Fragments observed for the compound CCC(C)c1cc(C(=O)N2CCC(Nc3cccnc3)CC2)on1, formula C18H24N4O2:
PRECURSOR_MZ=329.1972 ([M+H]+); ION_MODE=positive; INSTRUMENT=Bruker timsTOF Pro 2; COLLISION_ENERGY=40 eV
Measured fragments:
M/Z,Abundance
68.013,0.38
82.065,0.07
84.080,0.58
95.060,0.27
96.068,0.09
110.060,0.08
113.035,0.06
121.076,0.09
124.076,1.00
125.035,0.09
131.061,0.06
133.076,0.08
152.071,0.30
178.135,0.29
179.082,0.06
